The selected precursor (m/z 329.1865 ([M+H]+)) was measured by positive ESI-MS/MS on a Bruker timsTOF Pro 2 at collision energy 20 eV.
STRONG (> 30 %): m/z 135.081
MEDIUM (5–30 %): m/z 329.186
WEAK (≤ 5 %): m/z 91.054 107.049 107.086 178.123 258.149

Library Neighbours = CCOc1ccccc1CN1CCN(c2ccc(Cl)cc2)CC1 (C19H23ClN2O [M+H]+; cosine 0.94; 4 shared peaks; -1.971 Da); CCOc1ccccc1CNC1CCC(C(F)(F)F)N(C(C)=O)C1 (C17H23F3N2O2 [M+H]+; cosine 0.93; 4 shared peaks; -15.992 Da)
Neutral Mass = 328.1787
Formula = C19H24N2O3
Precursor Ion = C19H25N2O3+
Name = 2-{[(2-ethoxyphenyl)methyl](methyl)amino}-N-(4-methoxyphenyl)acetamide
Smiles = CCOc1ccccc1CN(C)CC(=O)Nc1ccc(OC)cc1
